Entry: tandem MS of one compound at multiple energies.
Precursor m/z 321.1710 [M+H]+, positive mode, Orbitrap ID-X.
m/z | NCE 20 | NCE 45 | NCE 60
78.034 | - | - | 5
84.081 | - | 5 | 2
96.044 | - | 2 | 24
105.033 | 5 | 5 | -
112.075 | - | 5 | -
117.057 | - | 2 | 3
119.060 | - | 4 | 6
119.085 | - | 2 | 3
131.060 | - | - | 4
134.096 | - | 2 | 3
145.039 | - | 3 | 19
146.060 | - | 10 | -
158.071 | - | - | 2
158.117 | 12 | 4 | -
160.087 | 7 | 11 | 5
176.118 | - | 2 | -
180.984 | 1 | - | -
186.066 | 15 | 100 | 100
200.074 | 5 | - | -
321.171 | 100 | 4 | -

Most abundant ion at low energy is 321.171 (C19H21N4O+); at high energy it is 186.066 (C10H8N3O+).
- What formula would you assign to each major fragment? 186.066 C10H8N3O+; 160.087 C9H10N3+
- what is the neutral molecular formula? C19H20N4O
- Connectivity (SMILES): Cc1cc(C)c(NC(=O)c2cnn(-c3ccccn3)c2C)c(C)c1
